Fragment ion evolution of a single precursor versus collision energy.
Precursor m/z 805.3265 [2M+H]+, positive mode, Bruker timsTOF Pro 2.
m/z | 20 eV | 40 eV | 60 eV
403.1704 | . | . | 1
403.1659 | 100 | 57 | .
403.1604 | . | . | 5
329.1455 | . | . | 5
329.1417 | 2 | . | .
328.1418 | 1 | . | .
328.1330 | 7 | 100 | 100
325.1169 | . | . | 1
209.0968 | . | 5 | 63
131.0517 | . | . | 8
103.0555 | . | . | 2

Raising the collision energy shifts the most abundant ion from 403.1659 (C24H23N2O4+) to 328.1330 (C22H18NO2+).
Q: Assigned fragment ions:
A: 403.1659 C24H23N2O4+; 328.1330 C22H18NO2+; 209.0968 C15H13O+
Q: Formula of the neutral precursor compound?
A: C24H22N2O4
Q: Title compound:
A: 2-({4-[2-(2-phenylethyl)benzamido]phenyl}formamido)acetic acid
Q: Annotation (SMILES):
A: O=C(O)CNC(=O)c1ccc(NC(=O)c2ccccc2CCc2ccccc2)cc1
